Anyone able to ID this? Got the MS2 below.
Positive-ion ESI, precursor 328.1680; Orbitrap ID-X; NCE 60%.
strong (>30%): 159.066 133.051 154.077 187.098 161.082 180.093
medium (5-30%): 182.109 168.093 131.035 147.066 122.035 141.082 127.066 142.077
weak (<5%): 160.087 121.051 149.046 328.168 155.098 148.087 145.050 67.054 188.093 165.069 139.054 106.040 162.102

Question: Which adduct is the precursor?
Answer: [M+H]+
Question: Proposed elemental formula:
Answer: C16H18FN7
Question: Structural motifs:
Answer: aniline nitrogen, nitrile, pyrimidine, aryl fluoride
Question: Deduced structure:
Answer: CCc1ncnc(N2CCCN(c3nccc(C#N)n3)CC2)c1F
